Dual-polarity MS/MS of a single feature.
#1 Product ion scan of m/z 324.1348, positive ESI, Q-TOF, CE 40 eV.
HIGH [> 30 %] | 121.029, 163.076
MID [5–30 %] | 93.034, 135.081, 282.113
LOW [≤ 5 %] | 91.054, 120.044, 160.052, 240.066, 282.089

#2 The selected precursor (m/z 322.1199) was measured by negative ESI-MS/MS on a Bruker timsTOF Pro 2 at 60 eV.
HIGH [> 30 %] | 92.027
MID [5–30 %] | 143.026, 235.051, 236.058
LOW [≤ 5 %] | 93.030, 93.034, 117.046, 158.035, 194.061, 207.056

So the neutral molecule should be 323.1275 from 324.1348 as [M+H]+; 323.1272 from 322.1199 as [M-H]-.
{"formula": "C18H17N3O3", "fragments": "from the [M+H]+ precursor, 163.076 C10H11O2+; 135.081 C9H11O+; 121.029 C7H5O2+; 93.034 C6H5O+", "smiles": "CCCOc1cccc(C(=O)Nc2ccc(-c3nnco3)cc2)c1"}
